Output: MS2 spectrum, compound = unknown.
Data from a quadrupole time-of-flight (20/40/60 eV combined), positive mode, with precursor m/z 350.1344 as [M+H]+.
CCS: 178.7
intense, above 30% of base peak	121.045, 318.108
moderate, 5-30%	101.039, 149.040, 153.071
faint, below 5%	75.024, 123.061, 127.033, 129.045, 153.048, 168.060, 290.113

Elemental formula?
C17H20FN3O2S
Top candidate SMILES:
COC(C)(C(=O)N1CCN(c2nccs2)CC1)c1ccccc1F
